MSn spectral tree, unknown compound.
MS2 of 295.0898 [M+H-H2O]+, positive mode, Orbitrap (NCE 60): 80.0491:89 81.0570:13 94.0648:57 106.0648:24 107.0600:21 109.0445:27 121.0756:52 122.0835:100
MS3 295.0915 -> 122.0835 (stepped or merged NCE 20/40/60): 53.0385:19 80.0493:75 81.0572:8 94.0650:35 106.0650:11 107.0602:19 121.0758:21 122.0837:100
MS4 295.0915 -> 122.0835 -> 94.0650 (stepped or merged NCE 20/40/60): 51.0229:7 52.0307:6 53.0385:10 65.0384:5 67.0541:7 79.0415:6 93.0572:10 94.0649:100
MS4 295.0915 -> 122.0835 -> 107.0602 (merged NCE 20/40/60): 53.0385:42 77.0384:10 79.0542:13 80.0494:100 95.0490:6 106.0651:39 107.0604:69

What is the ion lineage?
C14H16FN2O2S+ -(C7H6FO2S)-> C7H10N2+ -(CH2N)-> C6H8N+
C14H16FN2O2S+ -(C7H6FO2S)-> C7H10N2+ -(CH3)-> C6H7N2+
Molecular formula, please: C14H17FN2O3S
Canonical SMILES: Cc1cc(F)ccc1S(=O)(=O)NCC(O)c1cccn1C
